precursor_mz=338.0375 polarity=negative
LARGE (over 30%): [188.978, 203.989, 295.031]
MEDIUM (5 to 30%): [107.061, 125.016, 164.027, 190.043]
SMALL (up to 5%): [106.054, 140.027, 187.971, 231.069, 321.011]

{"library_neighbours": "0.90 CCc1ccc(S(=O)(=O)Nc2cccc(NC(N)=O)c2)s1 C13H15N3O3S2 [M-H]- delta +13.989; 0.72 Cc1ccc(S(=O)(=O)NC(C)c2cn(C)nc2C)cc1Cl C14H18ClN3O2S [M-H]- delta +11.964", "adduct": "[M-H]-", "candidate_formulas": "C11H9N5O8 (-1.0 ppm), C14H14ClN3O3S (+1.0 ppm), C11H13Cl2F2N5O (-5.1 ppm), C16H15Cl2NO3 (+5.5 ppm), C18H5F4N3 (+8.3 ppm); 106 CHNOPSFCl formulas within 10 ppm", "formula": "C14H14ClN3O3S", "fragments": "295.031 C13H12ClN2O2S-, 203.989 C7H7ClNO2S-, 188.978 C7H6ClO2S-, 125.016 C7H6Cl-, 107.061 C6H7N2-", "smiles": "Cc1ccc(S(=O)(=O)Nc2cccc(NC(N)=O)c2)cc1Cl", "instrument": "Bruker timsTOF Pro 2", "collision_energy": "40 eV", "ccs": "175.4"}
